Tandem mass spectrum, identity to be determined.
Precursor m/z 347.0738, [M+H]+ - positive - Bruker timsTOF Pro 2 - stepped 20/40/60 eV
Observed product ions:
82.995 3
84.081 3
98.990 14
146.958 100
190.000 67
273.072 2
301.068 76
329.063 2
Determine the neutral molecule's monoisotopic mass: 346.0657
Any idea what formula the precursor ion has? C13H19N2O5S2+
Top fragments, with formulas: 301.068 C12H17N2O3S2+; 190.000 C6H8NO2S2+; 146.958 C4H3O2S2+
Formula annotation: C13H18N2O5S2
Functional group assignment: carboxylic acid; amide; sulfonamide; thiophene
Title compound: 1-[2-(N-methylthiophene-2-sulfonamido)acetamido]cyclopentane-1-carboxylic acid
SMILES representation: C(=O)(CN(C)S(=O)(=O)c1cccs1)NC1(C(=O)O)CCCC1
